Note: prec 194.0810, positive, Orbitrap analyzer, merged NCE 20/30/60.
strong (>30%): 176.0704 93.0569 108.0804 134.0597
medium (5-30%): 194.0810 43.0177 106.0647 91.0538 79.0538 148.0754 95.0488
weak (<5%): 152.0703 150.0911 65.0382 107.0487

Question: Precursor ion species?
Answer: [M+H]+
Question: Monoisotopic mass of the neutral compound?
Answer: 193.0739
Question: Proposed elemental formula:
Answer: C10H11NO3
Question: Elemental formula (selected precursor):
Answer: C10H12NO3+
Question: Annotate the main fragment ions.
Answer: 176.0704 C10H10NO2+; 134.0597 C8H8NO+; 108.0804 C7H10N+; 106.0647 C7H8N+; 93.0569 C6H7N+; 91.0538 C7H7+; 79.0538 C6H7+; 43.0177 C2H3O+
Question: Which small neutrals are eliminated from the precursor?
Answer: H2O (water) to 176.0704
Question: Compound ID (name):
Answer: 3-ACETAMIDO-2-METHYLBENZOIC ACID
Question: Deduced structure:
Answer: CC(=O)Nc1cccc(C(=O)O)c1C
